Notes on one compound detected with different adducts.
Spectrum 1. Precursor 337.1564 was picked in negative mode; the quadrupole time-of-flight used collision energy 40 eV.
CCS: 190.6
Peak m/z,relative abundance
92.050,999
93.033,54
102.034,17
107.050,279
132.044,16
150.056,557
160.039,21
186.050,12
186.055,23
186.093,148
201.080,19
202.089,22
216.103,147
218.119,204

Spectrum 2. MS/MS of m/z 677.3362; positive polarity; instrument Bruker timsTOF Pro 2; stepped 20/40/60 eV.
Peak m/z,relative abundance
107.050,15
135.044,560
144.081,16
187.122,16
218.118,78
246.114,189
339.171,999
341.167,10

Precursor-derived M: 338.1637 from 337.1564 as [M-H]-; 338.1645 from 677.3362 as [2M+H]+.
Q: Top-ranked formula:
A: C20H22N2O3
Q: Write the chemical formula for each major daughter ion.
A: from the [2M+H]+ precursor, 339.171 C20H23N2O3+; 246.114 C14H16NO3+; 218.118 C13H16NO2+; 135.044 C8H7O2+
Q: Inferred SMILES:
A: COc1cccc(C(=O)N2CCC(C(=O)Nc3ccccc3)CC2)c1
